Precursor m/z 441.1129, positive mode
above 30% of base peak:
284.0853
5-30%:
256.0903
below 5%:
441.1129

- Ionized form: [M+H]+
- Formula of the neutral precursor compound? C22H21ClN4O2S
- Formula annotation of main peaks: 284.0853 C15H14N3OS+, 256.0903 C14H14N3S+
- Candidate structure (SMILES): COc1ccc(Cl)cc1NC(=O)CSc1nccc(N2CCc3ccccc3C2)n1
- MS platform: Orbitrap ID-X
- Energy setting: 30% (normalized)
